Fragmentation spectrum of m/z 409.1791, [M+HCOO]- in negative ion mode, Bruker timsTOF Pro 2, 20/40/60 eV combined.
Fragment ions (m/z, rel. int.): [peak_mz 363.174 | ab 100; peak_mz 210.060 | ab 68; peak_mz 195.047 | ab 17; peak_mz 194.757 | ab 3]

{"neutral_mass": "364.1821", "neutral_losses": "CH2O2 (formic acid from the adduct) to 363.174", "formula": "C19H28N2O3S", "rdbe": "7", "groups": "amide; sulfonamide; benzene ring; piperidine", "smiles": "c12cc(S(=O)(=O)N3CCC(C(=O)NCCC)CC3)ccc1CCCC2", "name": "N-propyl-1-(5,6,7,8-tetrahydronaphthalene-2-sulfonyl)piperidine-4-carboxamide"}
